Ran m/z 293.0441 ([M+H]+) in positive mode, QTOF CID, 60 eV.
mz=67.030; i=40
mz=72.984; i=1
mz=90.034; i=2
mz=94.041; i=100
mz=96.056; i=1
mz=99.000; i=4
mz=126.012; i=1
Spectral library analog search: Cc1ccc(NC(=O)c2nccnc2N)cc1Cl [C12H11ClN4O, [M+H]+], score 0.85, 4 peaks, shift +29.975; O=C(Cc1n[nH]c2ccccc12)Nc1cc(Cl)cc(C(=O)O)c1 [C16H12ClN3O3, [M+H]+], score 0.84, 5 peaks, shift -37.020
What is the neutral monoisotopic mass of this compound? 292.0363
Chemical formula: C12H9ClN4O3
Q: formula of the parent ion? C12H10ClN4O3+
Best-matching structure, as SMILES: Nc1nccnc1C(=O)Nc1cc(Cl)cc(C(=O)O)c1
